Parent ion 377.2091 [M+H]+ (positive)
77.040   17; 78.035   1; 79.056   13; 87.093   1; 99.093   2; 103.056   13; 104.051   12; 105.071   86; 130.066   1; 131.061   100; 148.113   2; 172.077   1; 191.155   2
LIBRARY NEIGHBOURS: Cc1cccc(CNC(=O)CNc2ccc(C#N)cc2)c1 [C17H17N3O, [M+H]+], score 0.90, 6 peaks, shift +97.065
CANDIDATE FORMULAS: C21H24N6O (+1.8 ppm), C21H32N2S2 (+3.0 ppm), C12H27F3N6O4 (-7.3 ppm); 60 CHNOPSFCl formulas within 10 ppm
FORMULA: C21H24N6O
FRAGMENTS: 105.071 C8H9+; 103.056 C8H7+; 77.040 C6H5+
DIAGNOSTIC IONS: 77.040 = phenyl
GROUPS: amide, tertiary amine, benzene ring, piperazine
SMILES: c1nnnn1-c1ccc(CC(=O)N2CCN(CCc3ccccc3)CC2)cc1
NAME: 1-[4-(2-phenylethyl)piperazin-1-yl]-2-[4-(1H-1,2,3,4-tetrazol-1-yl)phenyl]ethan-1-one
INSTRUMENT: Bruker timsTOF Pro 2
COLLISION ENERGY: 60 eV
CCS: 192.9
